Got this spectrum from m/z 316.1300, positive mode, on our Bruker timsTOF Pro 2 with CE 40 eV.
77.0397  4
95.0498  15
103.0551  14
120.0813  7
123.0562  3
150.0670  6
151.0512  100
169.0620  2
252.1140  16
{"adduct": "[M+H]+", "formula": "C16H17N3O4", "diagnostic_ions": "120.0813 = phenylalanine immonium; 77.0397 = phenyl", "groups": "carboxylic acid, amide, benzene ring", "smiles": "O=C(NC(Cc1ccccc1)C(=O)O)c1c(C)c(C)n[nH]c1=O", "name": "2-[(5,6-dimethyl-3-oxo-2,3-dihydropyridazin-4-yl)formamido]-3-phenylpropanoic acid"}
